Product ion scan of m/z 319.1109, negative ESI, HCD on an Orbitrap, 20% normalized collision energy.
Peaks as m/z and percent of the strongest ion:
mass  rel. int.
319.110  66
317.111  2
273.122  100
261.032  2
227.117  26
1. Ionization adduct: [M-H]-
2. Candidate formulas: C19H16F4 (-2.0 ppm), C13H22Cl2N4O (+3.5 ppm), C16H20N2O3S (-4.0 ppm), C14H14F2N6O (-4.8 ppm); 30 CHNOPSFCl formulas within 5 ppm
3. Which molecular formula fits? C16H20N2O3S
4. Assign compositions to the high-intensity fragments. 273.122 C15H17N2O3-, 227.117 C14H15N2O-
5. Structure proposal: S(C)c1nc(O)c(Cc2ccc(OCCC)c(C)c2)c(=O)[nH]1
